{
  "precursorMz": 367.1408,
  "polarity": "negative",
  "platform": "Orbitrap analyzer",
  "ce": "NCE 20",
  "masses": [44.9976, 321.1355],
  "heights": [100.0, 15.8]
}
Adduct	[M+HCOO]-
Formula	C18H18N4O2
Fragments	321.1355 C18H17N4O2-
Smiles	N(Cc1cncc(-c2cnn(C)c2)c1)C(=O)c1ccc(OC)cc1
